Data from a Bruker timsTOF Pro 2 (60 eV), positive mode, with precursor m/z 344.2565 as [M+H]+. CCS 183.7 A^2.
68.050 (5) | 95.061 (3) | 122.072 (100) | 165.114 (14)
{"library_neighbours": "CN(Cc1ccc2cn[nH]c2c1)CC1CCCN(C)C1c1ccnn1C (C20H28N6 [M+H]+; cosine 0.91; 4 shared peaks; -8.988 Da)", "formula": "C18H29N7", "fragments": "165.114 C8H13N4+; 122.072 C6H8N3+; 68.050 C4H6N+", "smiles": "CN(Cc1nc(C2CC2)n[nH]1)CC1CCCN(C)C1c1cnn(C)c1"}
